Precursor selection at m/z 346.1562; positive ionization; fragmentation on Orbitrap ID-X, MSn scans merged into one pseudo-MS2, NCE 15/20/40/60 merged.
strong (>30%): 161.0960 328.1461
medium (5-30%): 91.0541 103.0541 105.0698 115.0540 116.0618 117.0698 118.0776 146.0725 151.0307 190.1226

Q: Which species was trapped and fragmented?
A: [M+H]+
Q: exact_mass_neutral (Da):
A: 345.1496
Q: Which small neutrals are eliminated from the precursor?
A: H2O (water) to 328.1461
Q: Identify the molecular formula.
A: C20H24ClNO2
Q: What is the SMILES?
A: CC(C)(C)c1ccc(C(=O)NCCC(O)c2cccc(Cl)c2)cc1
